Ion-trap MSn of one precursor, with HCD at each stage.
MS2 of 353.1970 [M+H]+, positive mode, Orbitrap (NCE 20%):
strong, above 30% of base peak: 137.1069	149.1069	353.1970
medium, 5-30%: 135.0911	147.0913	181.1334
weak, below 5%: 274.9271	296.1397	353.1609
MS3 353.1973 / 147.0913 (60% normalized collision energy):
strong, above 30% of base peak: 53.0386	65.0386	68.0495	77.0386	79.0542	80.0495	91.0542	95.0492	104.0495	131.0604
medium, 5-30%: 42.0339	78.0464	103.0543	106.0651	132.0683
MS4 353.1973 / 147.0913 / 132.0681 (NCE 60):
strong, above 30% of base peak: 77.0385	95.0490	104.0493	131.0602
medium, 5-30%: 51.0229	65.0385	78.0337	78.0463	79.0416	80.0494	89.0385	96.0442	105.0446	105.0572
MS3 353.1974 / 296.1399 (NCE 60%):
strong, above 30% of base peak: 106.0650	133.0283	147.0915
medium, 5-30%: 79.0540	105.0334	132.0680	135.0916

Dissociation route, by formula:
C20H25N4O2+, minus C11H14N2O2 gives C9H11N2+, minus CH3 gives C8H8N2+
C20H25N4O2+, minus C3H7N gives C17H18N3O2+
- What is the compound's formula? C20H24N4O2
- What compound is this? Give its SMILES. Cn1nc2c(c1CNC(=O)c1cccc(C(=O)NC3CC3)c1)CCCC2
